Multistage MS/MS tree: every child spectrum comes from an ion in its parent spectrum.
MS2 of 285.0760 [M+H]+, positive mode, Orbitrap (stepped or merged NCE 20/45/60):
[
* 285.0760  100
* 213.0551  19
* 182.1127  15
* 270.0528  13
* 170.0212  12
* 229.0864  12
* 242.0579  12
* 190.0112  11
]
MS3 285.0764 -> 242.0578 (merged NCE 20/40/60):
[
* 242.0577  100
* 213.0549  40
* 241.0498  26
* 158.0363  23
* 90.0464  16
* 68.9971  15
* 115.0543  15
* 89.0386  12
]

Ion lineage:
C16H13O5+ -(C2H3O)-> C14H10O4+
FORMULA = C16H12O5
CLASS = Phenylpropanoids and polyketides > Isoflavonoids > O-methylated isoflavonoids
NAME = biochanin A
SMILES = COc1ccc(-c2coc3cc(O)cc(O)c3c2=O)cc1
